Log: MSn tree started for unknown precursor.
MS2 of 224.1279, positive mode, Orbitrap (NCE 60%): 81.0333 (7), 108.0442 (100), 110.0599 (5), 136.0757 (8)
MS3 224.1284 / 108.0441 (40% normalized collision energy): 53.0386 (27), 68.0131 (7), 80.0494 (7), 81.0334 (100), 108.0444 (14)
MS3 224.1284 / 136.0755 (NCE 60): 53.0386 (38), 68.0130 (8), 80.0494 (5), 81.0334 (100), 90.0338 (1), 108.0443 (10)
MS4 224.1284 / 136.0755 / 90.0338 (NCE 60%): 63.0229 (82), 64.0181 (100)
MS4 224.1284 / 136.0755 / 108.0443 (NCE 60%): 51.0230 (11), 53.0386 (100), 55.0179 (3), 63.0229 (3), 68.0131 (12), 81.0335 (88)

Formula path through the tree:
C12H18NO3+, minus C6H12O2 gives C6H6NO+
C12H18NO3+, minus C4H8O2 gives C8H10NO+, minus C2H6O gives C6H4N+
C12H18NO3+, minus C4H8O2 gives C8H10NO+, minus C2H4 gives C6H6NO+
Adduct	[M+H]+
Formula	C12H17NO3
Name	Bucetin
Smiles	CCOc1ccc(NC(=O)CC(C)O)cc1
